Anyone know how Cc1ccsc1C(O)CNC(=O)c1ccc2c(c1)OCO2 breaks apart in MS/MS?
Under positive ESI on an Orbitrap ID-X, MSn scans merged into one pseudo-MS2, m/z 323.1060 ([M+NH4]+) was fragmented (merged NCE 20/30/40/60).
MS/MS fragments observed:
Big peaks: 228.0590, 255.0699
Mid-size peaks: 65.0385 [C5H5+], 97.0104 [C5H5S+], 109.0105 [C6H5S+], 186.0371, 211.0325, 226.0434, 238.0434, 323.1076
Small peaks: 221.0823
